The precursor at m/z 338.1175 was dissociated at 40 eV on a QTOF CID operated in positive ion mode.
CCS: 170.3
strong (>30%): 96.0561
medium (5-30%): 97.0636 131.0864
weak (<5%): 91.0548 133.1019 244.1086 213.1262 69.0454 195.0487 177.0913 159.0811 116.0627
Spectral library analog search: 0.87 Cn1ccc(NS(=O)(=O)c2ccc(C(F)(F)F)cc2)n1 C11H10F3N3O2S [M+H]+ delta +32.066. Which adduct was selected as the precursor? [M+H]+. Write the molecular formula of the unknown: C15H19N3O4S. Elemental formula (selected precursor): C15H20N3O4S+. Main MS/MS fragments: 131.0864 C10H11+; 96.0561 C4H6N3+; 91.0548 C7H7+. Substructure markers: 91.0548 = benzyl/tropylium. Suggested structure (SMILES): Cc1cc(C)c(S(=O)(=O)Nc2cnn(C)c2)c(C)c1CC(=O)O.
